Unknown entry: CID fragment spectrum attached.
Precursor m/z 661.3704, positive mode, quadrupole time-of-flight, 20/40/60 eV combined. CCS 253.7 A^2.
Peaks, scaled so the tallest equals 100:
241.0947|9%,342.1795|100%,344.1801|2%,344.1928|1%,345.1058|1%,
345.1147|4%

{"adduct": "[2M+Na]+", "precursor_ion": "C34H50N6NaO6+", "formula": "C17H25N3O3", "smiles": "CC(C)NC(=O)c1cccc(CNC(=O)N2CCOC(C)C2)c1", "name": "2-methyl-N-({3-[(propan-2-yl)carbamoyl]phenyl}methyl)morpholine-4-carboxamide"}
